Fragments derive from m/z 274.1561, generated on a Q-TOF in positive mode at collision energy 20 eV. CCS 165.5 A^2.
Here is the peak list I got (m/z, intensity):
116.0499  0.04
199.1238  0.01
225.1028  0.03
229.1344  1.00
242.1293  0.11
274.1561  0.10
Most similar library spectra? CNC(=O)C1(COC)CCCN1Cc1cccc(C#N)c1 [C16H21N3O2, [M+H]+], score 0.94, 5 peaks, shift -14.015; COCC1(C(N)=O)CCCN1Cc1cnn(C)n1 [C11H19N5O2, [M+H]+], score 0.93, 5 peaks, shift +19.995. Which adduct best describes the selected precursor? [M+H]+. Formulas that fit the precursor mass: C12H20FN3O3 (-0.2 ppm), C8H19N9S (+1.5 ppm), C7H21ClFN7O (+3.0 ppm), C15H19N3O2 (+4.0 ppm), C10H20ClN7 (+7.1 ppm); 14 CHNOPSFCl formulas within 10 ppm. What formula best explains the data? C15H19N3O2. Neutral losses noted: CH4O (methanol) to 242.1293, CH3NO (formamide (or NH3 + CO)) to 229.1344. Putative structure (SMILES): COCC1(C(N)=O)CCCN1Cc1ccc(C#N)cc1.
